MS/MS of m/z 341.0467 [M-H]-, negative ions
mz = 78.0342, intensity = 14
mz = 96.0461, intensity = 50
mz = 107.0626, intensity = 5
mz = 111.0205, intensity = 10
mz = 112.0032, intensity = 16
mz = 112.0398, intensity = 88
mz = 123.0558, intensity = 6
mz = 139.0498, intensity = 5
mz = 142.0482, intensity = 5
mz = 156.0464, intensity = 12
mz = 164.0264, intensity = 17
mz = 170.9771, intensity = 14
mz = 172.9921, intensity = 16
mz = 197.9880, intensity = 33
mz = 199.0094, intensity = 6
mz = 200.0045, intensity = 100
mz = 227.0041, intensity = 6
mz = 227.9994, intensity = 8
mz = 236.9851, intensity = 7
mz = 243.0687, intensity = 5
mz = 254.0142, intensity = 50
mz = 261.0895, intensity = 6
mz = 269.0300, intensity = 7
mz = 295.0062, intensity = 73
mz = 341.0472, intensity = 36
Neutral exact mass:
342.0538
Formula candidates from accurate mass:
C15H16Cl2N2O3 (+0.5 ppm), C9H19ClF3N2O2PS (-1.7 ppm), C21H10O5 (+3.4 ppm), C19H7FN4O2 (-3.9 ppm); 127 CHNOPSFCl formulas within 10 ppm
Write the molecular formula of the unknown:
C15H16Cl2N2O3
What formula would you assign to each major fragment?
295.0062 C13H9Cl2N2O2-; 200.0045 C9H8Cl2N-; 112.0398 C5H6NO2-
Tentative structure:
O=C(O)C1CCC(C(=O)N2CCc3ccc(Cl)c(Cl)c3C2)N1
Which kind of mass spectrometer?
Bruker timsTOF Pro 2
Collision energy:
40 eV
CCS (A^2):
180.6
